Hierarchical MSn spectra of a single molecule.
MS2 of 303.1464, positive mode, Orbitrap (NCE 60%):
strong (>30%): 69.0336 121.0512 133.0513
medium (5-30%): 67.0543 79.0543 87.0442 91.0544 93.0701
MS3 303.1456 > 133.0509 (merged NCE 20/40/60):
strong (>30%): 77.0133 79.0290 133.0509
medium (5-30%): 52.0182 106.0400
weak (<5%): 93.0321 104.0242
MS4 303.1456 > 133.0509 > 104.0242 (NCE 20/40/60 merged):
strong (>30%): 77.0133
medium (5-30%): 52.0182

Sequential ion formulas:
C15H19N4O3+ -(C9H14O3)-> C6H5N4+ -(CH3N)-> C5H2N3+
adduct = [M+H]+
formula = C15H18N4O3
smiles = N#Cc1cncnc1N1CCC(C2CCC(C(=O)O)O2)CC1
